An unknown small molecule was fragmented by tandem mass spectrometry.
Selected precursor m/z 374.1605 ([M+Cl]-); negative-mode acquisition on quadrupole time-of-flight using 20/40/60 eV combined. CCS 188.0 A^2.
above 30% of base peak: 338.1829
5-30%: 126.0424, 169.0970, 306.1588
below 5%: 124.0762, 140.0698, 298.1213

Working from [M+Cl]-: M = 374.1605 - 34.9694 = 339.1911 Da.
Got 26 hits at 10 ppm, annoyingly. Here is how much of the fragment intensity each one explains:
C15H25N5O4 +1.3 ppm, 100%
C18H24F3N3 -3.3 ppm, 99%
C13H22FN9O -6.0 ppm, 97%
C15H25F4N3O -6.7 ppm, 97%
C14H28F2N3O2P +7.0 ppm, 98%
Coverage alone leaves C15H25N5O4 and C18H24F3N3 tied. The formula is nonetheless C15H25N5O4 (+1.3 ppm, RDBE 6).
Explaining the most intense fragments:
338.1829 C15H24N5O4-, loss of hydrogen chloride (ClH)
169.0970 C8H13N2O2-, loss of C7H12ClN3O2
Putative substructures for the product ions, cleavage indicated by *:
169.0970 *C(=O)NC(C(=O)NCC)C(C)C
Verdict: CCNC(=O)C(NC(=O)c1cn(C2COCC2OC)nn1)C(C)C (formula C15H25N5O4).
